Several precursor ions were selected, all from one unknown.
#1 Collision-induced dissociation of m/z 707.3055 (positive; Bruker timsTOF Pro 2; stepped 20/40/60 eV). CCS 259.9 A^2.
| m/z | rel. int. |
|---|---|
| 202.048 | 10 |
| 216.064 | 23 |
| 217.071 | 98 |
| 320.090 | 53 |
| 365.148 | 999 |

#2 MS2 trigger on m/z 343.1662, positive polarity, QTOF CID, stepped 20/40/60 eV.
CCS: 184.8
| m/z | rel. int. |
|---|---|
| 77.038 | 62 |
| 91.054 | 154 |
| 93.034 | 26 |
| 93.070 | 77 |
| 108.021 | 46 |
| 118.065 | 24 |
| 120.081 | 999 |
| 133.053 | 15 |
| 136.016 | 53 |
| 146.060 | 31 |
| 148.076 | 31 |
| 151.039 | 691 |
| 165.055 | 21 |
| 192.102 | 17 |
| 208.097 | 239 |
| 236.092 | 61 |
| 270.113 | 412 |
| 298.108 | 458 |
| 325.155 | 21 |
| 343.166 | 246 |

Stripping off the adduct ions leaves 342.1581 from 707.3055 as [2M+Na]+; 342.1589 from 343.1662 as [M+H]+.
- Which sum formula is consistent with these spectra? C19H22N2O4
- Exercise: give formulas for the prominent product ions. from the [M+H]+ precursor, 298.108 C17H16NO4+; 270.113 C16H16NO3+; 208.097 C11H14NO3+; 151.039 C8H7O3+; 120.081 C8H10N+
- Enter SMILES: O(C)c1cccc(C(=O)N(C)C)c1OCC(=O)Nc1ccc(C)cc1
